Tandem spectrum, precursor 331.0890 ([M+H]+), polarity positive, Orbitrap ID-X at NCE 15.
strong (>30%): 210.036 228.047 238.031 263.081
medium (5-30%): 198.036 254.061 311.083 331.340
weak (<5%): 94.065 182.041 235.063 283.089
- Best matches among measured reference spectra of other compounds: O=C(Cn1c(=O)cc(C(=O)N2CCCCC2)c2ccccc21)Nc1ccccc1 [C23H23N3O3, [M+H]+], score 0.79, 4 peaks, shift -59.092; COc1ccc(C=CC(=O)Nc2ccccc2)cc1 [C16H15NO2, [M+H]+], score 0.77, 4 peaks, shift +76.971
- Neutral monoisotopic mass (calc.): 330.0816
- State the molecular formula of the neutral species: C17H12F2N2O3
- Identify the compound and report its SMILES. O=C(CN1C(=O)c2ccccc2C(F)(F)C1=O)Nc1ccccc1
